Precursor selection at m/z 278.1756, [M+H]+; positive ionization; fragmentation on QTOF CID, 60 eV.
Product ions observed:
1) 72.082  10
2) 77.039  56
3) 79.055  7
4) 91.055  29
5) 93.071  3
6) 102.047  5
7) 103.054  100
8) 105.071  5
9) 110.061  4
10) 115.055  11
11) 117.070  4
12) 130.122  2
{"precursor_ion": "C16H24NO3+", "fragments": "115.055 C9H7+; 103.054 C8H7+; 91.055 C7H7+; 77.039 C6H5+; 72.082 C4H10N+", "formula": "C16H23NO3", "groups": "amide, alcohol, benzene ring, morpholine", "smiles": "CC1COC(C)(C)CN1C(=O)C(O)Cc1ccccc1", "name": "(2S)-2-hydroxy-3-phenyl-1-[(5S)-2,2,5-trimethylmorpholin-4-yl]propan-1-one"}
